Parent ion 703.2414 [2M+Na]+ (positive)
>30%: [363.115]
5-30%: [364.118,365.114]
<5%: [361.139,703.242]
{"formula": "C16H21FN2O3S", "precursor_ion": "C32H42F2N4NaO6S2+", "instrument": "Bruker timsTOF Pro 2", "collision_energy": "20/40/60 eV combined", "ccs": "257.2"}
